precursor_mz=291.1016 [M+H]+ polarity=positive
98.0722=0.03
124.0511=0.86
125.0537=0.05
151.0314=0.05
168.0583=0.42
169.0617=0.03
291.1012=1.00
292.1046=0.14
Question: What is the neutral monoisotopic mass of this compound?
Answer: 290.0934
Question: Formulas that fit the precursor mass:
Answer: C10H16FN4O3P (-0.3 ppm), C14H15ClN4O (+3.0 ppm), C9H20FO7P (+4.3 ppm), C10H19N4O2PS (-8.0 ppm); 46 CHNOPSFCl formulas within 10 ppm
Question: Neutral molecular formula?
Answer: C14H15ClN4O
Question: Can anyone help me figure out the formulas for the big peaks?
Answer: 168.0583 C9H11ClN+, 151.0314 C9H8Cl+, 124.0511 C5H6N3O+
Question: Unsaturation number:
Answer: 9
Question: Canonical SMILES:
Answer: Cn1cc(NC(=O)NC2(c3cccc(Cl)c3)CC2)cn1
Question: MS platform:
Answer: Bruker timsTOF Pro 2
Question: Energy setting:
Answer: 20 eV
Question: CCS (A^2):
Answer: 173.2
